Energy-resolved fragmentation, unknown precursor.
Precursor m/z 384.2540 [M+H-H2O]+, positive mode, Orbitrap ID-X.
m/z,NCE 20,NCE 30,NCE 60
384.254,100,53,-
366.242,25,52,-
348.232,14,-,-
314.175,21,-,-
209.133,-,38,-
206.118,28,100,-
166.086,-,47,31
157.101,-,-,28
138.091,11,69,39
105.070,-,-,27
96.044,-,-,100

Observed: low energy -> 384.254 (C24H34NO3+) base peak; high energy -> 96.044 (C5H6NO+) base peak.
What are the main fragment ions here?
366.242 C24H32NO2+, 348.232 C24H30NO+, 314.175 C19H24NO3+, 206.118 C12H16NO2+, 96.044 C5H6NO+
Candidate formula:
C24H35NO4
Class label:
Alkaloids and derivatives > Cytochalasans > Aspochalasins
Name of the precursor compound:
Aspochalasin D
Top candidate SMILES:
CC1=CC2C=C(C)C(C)C3C(CC(C)C)NC(=O)C23C(=O)C=CC(O)C(O)CC1
What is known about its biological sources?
Aspergillus microcysticus, Aspergillus flavipes, Aspergillus neoniveus
